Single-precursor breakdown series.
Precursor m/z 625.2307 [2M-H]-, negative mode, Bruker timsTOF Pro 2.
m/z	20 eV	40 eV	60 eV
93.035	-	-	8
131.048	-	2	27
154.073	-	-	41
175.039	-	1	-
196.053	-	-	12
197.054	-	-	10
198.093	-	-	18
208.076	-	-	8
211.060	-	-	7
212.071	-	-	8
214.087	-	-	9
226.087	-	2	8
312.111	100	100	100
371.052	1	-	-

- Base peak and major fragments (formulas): 312.111 C15H14N5O3-, 198.093 C13H12NO-, 154.073 C5H8N5O-
- what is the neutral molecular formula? C15H15N5O3
- Tentative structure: Cc1oc2ccccc2c1C(=O)N1CCOC(c2nnn[nH]2)C1
